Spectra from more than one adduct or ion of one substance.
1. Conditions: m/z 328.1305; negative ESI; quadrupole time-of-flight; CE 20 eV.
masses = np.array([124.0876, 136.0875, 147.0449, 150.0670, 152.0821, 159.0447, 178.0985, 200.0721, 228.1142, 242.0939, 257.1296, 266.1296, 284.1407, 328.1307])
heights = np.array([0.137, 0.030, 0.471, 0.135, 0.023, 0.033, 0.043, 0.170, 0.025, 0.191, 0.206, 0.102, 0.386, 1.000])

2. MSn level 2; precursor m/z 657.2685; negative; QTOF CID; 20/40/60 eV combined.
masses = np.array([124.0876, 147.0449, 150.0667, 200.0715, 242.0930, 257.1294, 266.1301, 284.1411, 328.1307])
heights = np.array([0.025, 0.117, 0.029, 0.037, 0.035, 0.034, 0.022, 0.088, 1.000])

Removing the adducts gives 329.1378 from 328.1305 as [M-H]-; 329.1379 from 657.2685 as [2M-H]-.
{"formula": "C17H19N3O4", "fragments": "from the [M-H]- precursor, 284.1407 C16H18N3O2-; 242.0939 C13H12N3O2-; 150.0670 C7H8N3O-; 147.0449 C9H7O2-; 124.0876 C6H10N3-", "smiles": "c1cccc2c1CC(C(=O)Nc1cnn(C(C)(C)C(=O)O)c1)CO2", "name": "2-[4-(3,4-dihydro-2H-1-benzopyran-3-amido)-1H-pyrazol-1-yl]-2-methylpropanoic acid"}
